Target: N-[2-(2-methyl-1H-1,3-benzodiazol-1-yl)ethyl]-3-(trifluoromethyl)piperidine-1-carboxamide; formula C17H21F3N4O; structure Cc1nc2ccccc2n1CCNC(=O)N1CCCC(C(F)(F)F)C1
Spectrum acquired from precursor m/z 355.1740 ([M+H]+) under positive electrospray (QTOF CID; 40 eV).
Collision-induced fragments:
# +++ (over 30%)
223.1061
# ++ (5 to 30%)
117.0515 / 180.0636
# + (up to 5%)
97.0451 / 137.0578 / 202.0982
